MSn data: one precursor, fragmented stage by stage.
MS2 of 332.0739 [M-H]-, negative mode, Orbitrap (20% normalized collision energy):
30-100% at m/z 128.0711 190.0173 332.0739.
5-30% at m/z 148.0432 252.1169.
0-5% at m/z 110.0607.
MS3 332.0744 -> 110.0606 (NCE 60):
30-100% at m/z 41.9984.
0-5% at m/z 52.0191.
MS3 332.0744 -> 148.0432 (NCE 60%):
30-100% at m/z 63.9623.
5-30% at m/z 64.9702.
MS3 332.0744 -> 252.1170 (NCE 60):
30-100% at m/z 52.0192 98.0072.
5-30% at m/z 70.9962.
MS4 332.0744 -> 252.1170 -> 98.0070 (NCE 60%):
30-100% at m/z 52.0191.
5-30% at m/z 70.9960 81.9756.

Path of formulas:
C12H18N3O4S2- -(C6H10N2O3S2)-> C6H8NO-
C12H18N3O4S2- -(C7H8N2O2S)-> C5H10NO2S-
FORMULA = C12H19N3O4S2
SMILES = Cc1csc(C(C)NS(=O)(=O)N2CCCC(C(=O)O)C2)n1
